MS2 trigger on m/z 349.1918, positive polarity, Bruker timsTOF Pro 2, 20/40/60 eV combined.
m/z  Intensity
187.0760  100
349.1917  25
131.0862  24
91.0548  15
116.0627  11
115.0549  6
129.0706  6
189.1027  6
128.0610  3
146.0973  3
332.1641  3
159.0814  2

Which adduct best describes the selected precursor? [M+H]+
Neutral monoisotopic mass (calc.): 348.1838
Empirical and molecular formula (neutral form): C22H24N2O2
Putative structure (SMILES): Cc1ccc(C)c2c(C)c(C(=O)N3CC(N)C(c4ccccc4)C3)oc12
